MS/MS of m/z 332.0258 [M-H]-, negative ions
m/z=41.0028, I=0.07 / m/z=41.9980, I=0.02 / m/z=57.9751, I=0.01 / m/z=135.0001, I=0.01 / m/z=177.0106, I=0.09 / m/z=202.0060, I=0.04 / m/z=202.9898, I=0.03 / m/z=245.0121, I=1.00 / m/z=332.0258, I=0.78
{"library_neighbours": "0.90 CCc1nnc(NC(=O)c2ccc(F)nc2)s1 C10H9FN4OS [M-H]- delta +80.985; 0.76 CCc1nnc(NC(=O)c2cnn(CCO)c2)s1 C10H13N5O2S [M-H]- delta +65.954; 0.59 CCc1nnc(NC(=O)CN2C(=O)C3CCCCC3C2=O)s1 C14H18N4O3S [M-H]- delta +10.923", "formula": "C15H12ClN3O2S", "fragments": "202.9898 C11H4ClO2-; 202.0060 C11H5ClNO-; 177.0106 C10H6ClO-", "groups": "amide; benzene ring; furan; aryl chloride", "smiles": "c1(Cl)ccccc1-c1ccc(C(=O)Nc2nnc(CC)s2)o1", "instrument": "Orbitrap ID-X", "collision_energy": "stepped or merged NCE 20/45/60"}
